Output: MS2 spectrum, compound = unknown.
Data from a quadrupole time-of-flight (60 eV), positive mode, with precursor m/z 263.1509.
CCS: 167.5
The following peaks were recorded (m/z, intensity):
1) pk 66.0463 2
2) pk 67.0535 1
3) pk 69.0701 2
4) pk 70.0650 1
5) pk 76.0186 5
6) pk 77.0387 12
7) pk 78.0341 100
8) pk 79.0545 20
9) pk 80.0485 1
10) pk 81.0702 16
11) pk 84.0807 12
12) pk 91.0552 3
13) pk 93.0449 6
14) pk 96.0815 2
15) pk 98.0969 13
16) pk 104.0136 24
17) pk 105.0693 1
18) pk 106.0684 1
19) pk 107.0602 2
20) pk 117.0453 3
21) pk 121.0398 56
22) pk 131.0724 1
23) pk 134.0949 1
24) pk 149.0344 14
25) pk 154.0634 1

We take [M+H]+, so the intact neutral weighs 263.1509 - 1.0073 = 262.1436 Da.
Tolerance 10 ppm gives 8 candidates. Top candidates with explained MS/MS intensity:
C10H19FN4O3 -1.9 ppm, 25%
C13H18N4O2 +2.5 ppm, 99%
C8H19ClN8 +5.7 ppm, 55%
With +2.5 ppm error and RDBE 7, C13H18N4O2 fits the fragments better than the alternatives.
Consistent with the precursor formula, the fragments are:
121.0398 C6H5N2O+, loss of C7H14N2O
104.0136 C6H2NO+, loss of C7H17N3O
81.0702 C6H9+, loss of C7H10N4O2
79.0545 C6H7+, loss of C7H12N4O2
78.0341 C5H4N+, loss of C8H15N3O2
Fragmentation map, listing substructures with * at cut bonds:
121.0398 *c1ccc(C(N)=O)nc1
78.0341 *c1ccc(*)nc1
Result: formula C13H18N4O2, SMILES NCC1CCCCN1C(=O)c1ccc(C(N)=O)nc1
